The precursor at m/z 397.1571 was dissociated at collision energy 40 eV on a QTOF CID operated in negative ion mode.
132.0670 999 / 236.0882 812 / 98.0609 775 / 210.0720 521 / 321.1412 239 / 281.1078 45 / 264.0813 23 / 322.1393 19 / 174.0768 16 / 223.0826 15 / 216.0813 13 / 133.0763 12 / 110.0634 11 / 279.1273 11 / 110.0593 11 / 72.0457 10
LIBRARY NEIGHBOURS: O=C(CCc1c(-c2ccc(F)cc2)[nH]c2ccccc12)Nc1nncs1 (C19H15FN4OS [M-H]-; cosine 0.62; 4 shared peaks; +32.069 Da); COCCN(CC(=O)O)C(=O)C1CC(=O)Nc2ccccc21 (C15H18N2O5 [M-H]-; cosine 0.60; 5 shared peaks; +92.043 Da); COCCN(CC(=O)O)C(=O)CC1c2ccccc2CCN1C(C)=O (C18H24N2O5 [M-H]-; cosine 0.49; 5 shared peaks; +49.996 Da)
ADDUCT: [M-H]-
FORMULA: C22H23FN2O4
GROUPS: carboxylic acid, amide, methoxy, benzene ring, indole, aryl fluoride
SMILES: COCC(C)(NC(=O)CCc1c(-c2ccc(F)cc2)[nH]c2ccccc12)C(=O)O
